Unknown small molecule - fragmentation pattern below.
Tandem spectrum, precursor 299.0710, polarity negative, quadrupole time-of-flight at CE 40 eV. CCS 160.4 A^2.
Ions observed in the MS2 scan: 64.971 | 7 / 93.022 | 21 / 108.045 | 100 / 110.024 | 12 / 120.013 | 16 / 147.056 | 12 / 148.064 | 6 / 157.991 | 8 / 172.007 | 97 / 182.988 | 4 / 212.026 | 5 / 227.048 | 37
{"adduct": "[M-H]-", "formula": "C12H16N2O5S", "groups": "carboxylic acid, methoxy, sulfonamide, pyridine", "smiles": "COc1cncc(S(=O)(=O)N(CCC(=O)O)C2CC2)c1"}
